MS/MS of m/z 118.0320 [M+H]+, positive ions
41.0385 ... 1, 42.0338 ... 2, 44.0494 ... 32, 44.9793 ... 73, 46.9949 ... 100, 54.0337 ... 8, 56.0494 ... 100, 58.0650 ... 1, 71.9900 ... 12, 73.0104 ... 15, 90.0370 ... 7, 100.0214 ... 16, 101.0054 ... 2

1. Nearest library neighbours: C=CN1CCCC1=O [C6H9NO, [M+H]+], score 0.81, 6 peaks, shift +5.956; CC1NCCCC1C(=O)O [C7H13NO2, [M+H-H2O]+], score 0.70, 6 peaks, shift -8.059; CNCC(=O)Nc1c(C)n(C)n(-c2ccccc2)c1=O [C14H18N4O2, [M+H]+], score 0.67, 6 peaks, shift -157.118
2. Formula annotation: C4H7NOS
3. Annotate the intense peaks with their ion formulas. 100.0214 C4H6NS+; 56.0494 C3H6N+; 46.9949 CH3S+; 44.9793 CHS+; 44.0494 C2H6N+
4. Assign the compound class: Organic acids and derivatives > Carboxylic acids and derivatives > Amino acids, peptides, and analogues
5. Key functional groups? primary amine, thioether
6. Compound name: Homocysteine thiolactone
7. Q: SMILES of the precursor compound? C1(=O)SCCC1N
8. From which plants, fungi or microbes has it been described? Homo sapiens
9. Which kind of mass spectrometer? Orbitrap ID-X
10. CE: 60% (normalized)
